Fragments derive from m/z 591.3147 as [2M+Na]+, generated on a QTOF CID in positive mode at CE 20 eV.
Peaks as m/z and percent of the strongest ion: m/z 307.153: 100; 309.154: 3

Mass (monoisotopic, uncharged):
284.1637
Which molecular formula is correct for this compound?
C16H20N4O
